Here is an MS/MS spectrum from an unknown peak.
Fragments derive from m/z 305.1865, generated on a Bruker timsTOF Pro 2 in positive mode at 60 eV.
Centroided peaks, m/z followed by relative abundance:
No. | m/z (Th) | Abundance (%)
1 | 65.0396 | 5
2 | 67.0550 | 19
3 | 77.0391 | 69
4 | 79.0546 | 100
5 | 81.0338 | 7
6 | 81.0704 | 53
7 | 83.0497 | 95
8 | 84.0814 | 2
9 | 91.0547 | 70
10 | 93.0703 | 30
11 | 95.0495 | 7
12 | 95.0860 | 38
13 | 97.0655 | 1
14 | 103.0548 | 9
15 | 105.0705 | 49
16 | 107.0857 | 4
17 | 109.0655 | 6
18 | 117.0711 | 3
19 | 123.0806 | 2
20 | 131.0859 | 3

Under [M+H]+, neutral M equals 305.1865 - 1.0073 = 304.1792 Da.
Accurate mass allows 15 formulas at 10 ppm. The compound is C17H24N2O3 (+1.7 ppm, 7 rings plus double bonds).
Peak-by-peak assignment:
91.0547 C7H7+, loss of C10H18N2O3
83.0497 C5H7O+, loss of C12H18N2O2
81.0704 C6H9+, loss of C11H16N2O3
79.0546 C6H7+, loss of C11H18N2O3
77.0391 C6H5+, loss of C11H20N2O3
Structure: C1CCC2(C1)C(NCc1noc3c1COCC3)C1CCOC12 (C17H24N2O3).
